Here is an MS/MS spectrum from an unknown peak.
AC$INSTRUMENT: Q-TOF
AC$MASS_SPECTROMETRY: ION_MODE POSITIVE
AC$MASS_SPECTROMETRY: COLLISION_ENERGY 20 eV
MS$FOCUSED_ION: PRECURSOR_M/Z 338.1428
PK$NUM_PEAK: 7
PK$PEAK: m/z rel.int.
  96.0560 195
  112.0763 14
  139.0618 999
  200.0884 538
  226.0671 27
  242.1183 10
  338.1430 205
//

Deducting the [M+H]+ adduct from the precursor gives 338.1428 - 1.0073 = 337.1355 Da.
Elemental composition C15H17F2N5O2 (+1.5 ppm, RDBE 9), picked from 50 formulas within 10 ppm.
Subformula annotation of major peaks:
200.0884 C10H12F2NO+, loss of C5H6N4O
139.0618 C5H7N4O+, loss of C10H11F2NO
96.0560 C4H6N3+, loss of C11H12F2N2O2
Assign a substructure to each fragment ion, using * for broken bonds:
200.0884 *N1CCOC(c2ccc(F)c(F)c2)C1
139.0618 *C(=O)NCc1ncn(C)n1
96.0560 *Cc1ncn(C)n1
Our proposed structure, Cn1cnc(CNC(=O)N2CCOC(c3ccc(F)c(F)c3)C2)n1, matches the formula C15H17F2N5O2.
